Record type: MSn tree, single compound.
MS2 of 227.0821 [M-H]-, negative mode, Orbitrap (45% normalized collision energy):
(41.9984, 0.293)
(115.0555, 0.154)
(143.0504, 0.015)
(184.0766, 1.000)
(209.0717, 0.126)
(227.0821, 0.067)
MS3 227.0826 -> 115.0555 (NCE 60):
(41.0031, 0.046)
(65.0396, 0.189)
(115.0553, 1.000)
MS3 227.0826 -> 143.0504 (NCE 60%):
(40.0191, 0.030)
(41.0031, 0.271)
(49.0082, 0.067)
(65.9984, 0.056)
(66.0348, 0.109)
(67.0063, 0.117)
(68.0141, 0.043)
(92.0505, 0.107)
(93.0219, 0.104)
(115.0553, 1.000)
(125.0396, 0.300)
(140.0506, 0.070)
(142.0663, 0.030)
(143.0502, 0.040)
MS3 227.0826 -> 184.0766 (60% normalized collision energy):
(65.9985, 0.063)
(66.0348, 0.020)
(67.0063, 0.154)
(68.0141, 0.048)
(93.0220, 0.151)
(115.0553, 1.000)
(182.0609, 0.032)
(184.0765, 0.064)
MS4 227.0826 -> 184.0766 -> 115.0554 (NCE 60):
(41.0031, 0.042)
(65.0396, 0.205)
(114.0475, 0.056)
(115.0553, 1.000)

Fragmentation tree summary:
C13H11N2O2- -(CHNO)-> C12H10NO-
Which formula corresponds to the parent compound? C13H12N2O2. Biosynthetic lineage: Alkaloids; Nicotinic acid alkaloids. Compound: Aspernigrin A. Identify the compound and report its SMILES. NC(=O)c1c[nH]c(Cc2ccccc2)cc1=O.
